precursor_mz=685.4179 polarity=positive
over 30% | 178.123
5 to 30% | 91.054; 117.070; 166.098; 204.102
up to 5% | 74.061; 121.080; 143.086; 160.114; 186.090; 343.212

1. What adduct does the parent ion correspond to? [2M+H]+
2. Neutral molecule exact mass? 342.2056
3. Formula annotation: C19H26N4O2
4. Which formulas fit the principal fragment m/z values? 204.102 C12H14NO2+; 178.123 C11H16NO+; 166.098 C8H12N3O+
5. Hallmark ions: 91.054 = benzyl/tropylium
6. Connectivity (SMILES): Cc1[nH]ncc1CCCNC(=O)N1CCOC(Cc2ccccc2)C1
7. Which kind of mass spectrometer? Bruker timsTOF Pro 2
8. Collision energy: 60 eV
9. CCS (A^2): 262.1
